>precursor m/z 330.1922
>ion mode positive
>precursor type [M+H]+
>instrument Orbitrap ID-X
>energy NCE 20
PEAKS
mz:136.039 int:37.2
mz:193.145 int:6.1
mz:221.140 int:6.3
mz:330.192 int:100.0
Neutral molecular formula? C17H23N5O2
Structure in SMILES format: CCCn1cnnc1C1CCN(C(=O)c2ccc(OC)nc2)CC1
Library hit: 2-METHOXY-5-[4-(4-PROPYL-4H-1,2,4-TRIAZOL-3-YL)PIPERIDINE-1-CARBONYL]PYRIDINE
